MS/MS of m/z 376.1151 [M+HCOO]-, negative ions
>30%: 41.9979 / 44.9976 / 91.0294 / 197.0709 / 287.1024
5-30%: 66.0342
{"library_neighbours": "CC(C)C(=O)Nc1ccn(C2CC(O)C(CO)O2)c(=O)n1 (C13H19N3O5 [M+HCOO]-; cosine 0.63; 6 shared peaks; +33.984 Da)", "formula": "C16H17N3O5", "fragments": "287.1024 C15H15N2O4-; 41.9979 CNO-", "diagnostic_ions": "41.9979 = cyanate", "class": "Nucleosides, nucleotides, and analogues > Pyrimidine nucleosides > Pyrimidine 2-deoxyribonucleosides", "smiles": "C(=O)(Nc1ccn(C2CC(O)C(CO)O2)c(=O)n1)c1ccccc1", "name": "N4-Benzoyl-2'-deoxycytidine", "instrument": "Orbitrap ID-X", "collision_energy": "NCE 60"}
